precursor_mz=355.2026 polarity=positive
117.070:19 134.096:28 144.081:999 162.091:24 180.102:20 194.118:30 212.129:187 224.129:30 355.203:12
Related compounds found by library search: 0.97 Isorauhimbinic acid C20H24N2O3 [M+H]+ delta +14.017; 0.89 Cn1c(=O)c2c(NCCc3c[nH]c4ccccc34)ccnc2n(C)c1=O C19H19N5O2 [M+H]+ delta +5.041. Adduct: [M+H]+. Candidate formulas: C15H32Cl2N4O (0.0 ppm), C18H33ClF2S (-1.8 ppm), C21H26N2O3 (+2.8 ppm), C15H28F2N2O5 (-3.7 ppm), C11H24F2N8O3 (+3.9 ppm); 22 CHNOPSFCl formulas within 5 ppm. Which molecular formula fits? C21H26N2O3. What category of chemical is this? Alkaloids and derivatives / Yohimbine alkaloids. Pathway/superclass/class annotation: Alkaloids > Tryptophan alkaloids. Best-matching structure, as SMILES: COC(=O)C1C(O)CCC2CN3CCc4c([nH]c5ccccc45)C3CC21. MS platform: Orbitrap ID-X. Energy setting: NCE 45.
